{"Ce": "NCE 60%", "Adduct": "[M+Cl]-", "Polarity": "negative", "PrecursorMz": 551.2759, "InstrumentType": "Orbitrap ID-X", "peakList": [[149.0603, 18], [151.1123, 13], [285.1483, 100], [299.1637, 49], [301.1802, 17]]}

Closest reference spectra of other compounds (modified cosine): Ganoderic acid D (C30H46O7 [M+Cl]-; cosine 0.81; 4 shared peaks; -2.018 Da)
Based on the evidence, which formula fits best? C30H44O7
Structural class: Lipids and lipid-like molecules > Prenol lipids > Triterpenoids
What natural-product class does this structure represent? Terpenoids > Triterpenoids > Lanostane, Tirucallane and Euphane triterpenoids
Name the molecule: Ganoderic acid A
Structure, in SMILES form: CC(CC(=O)CC(C)C1CC(O)C2(C)C3=C(C(=O)CC12C)C1(C)CCC(=O)C(C)(C)C1CC3O)C(=O)O
What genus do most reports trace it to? Ganoderma
